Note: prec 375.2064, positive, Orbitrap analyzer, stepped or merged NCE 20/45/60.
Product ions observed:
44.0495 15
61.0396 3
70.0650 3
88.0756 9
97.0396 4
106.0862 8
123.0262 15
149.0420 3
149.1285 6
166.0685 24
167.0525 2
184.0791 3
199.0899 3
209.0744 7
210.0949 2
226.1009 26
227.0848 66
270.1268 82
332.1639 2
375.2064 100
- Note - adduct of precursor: [M+H]+
- Calc. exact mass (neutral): 374.1988
- Deduce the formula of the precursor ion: C16H31N4O4S+
- Annotate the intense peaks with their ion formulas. 270.1268 C12H20N3O2S+, 227.0848 C10H15N2O2S+, 226.1009 C10H16N3OS+
- Deduce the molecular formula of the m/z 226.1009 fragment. C10H16N3OS+
- Which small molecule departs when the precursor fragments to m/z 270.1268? C4H11NO2
- Which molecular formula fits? C16H30N4O4S
- How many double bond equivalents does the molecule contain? 4
- Functional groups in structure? amide; primary amine; urea; thioether
- Top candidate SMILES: O(CCNC(=O)CCCCC1SCC2NC(=O)NC21)CCOCCN
